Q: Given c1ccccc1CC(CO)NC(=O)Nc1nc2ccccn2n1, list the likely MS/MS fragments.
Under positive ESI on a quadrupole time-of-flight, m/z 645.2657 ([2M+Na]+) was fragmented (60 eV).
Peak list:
- 157.049 <93> = C6H6N4Na+
- 174.090 <15> = C9H13NNaO+
- 183.028 <5> = C7H4N4NaO+
- 334.129 <100> = C16H17N5NaO2+
